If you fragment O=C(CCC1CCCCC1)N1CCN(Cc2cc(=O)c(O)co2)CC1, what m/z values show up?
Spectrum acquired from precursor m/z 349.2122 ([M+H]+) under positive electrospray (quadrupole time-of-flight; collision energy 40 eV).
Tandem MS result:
m/z|rel_int
211.108|100.0
125.024|57.2
121.102|51.2
93.070|35.3
79.054|27.8
87.092|27.5
84.068|23.9
85.076|22.8
193.098|17.0
95.086|9.3
99.092|8.1
168.066|7.1
97.029|7.1
77.039|6.1
83.061|5.8
110.084|5.4
97.076|5.0
67.055|4.7
127.039|4.4
69.034|3.9
Ion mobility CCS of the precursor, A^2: 199.3
